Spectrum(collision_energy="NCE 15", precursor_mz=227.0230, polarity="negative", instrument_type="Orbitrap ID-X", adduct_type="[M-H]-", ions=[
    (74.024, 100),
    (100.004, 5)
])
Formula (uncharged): C9H9ClN2O3
Are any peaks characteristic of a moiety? 74.024 = glycinate
SMILES: O=C(O)CNC(=O)Nc1cccc(Cl)c1
